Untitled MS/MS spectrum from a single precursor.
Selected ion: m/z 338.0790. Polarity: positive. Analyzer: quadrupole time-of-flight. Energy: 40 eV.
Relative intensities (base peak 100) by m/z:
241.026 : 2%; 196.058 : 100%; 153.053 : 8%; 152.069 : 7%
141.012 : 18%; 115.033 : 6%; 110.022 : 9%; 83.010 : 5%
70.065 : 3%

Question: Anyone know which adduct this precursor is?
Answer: [M+H]+
Question: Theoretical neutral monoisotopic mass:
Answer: 337.0708
Question: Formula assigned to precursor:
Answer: C12H15F3N3O3S+
Question: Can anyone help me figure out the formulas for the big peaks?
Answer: 196.058 C7H9F3NO2+, 152.069 C6H9F3N+, 141.012 C5H5N2OS+, 115.033 C4H7N2S+, 110.022 C3H3F3N+
Question: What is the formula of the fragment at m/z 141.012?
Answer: C5H5N2OS+
Question: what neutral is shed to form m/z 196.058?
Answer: C5H6N2OS
Question: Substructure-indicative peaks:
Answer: 70.065 = pyrrolinium (proline/pyrrolidine immonium)
Question: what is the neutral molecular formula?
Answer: C12H14F3N3O3S
Question: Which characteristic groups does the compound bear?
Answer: amide; carbamate; pyrrolidine; thiazole; trifluoromethyl
Question: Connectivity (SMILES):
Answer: C(F)(F)(F)COC(=O)N1CCCC1C(=O)Nc1nc(C)cs1
